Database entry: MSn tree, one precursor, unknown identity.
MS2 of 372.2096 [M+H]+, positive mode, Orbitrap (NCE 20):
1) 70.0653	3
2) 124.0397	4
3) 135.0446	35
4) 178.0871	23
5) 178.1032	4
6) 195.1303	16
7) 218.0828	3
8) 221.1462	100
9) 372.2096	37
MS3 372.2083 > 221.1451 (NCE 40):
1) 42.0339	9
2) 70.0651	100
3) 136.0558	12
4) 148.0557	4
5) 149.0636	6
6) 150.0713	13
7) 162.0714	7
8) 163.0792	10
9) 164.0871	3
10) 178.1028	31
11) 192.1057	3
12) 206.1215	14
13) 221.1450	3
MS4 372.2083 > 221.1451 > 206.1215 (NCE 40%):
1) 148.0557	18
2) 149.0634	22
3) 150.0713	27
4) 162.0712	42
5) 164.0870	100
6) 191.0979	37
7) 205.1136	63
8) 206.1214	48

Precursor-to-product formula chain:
C21H27FN3O2+ -(C8H9NO2)-> C13H18FN2+ -(CH3)-> C12H15FN2+
What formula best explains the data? C21H26FN3O2
What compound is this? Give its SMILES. c1(C(=O)NC(C)c2cc(F)ccc2N2CCN(C)CC2)ccccc1OC
